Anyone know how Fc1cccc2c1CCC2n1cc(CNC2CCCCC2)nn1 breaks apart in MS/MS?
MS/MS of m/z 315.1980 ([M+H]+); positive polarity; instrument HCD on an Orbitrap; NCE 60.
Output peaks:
S >30%: [135.0601 [C9H8F+]]
M 5-30%: [44.0493 [C2H6N+] / 54.0336 [C3H4N+] / 55.0540 [C4H7+] / 71.0600 / 109.0444 [C7H6F+] / 115.0539 [C9H7+] / 133.0444 [C9H6F+]]
